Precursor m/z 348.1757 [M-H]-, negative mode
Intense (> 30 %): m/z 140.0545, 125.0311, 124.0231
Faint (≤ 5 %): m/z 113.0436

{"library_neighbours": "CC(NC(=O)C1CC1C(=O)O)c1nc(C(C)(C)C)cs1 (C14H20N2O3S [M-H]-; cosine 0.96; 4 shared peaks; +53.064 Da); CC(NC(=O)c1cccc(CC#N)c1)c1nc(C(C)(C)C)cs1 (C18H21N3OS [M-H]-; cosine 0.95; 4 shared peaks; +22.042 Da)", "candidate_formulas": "C18H27N3O2S (+1.7 ppm), C15H26ClF2N5 (-4.3 ppm), C15H31N3O2S2 (-8.0 ppm); 39 CHNOPSFCl formulas within 10 ppm", "formula": "C18H27N3O2S", "fragments": "140.0545 C7H10NS-; 125.0311 C6H7NS-; 124.0231 C6H6NS-", "smiles": "n1c(C(C)(C)C)csc1C(C)NC(=O)C1CC(=O)N(CC2CC2)C1", "name": "N-[1-(4-tert-butyl-1,3-thiazol-2-yl)ethyl]-1-(cyclopropylmethyl)-5-oxopyrrolidine-3-carboxamide", "instrument": "Bruker timsTOF Pro 2", "collision_energy": "60 eV", "ccs": "197.7"}
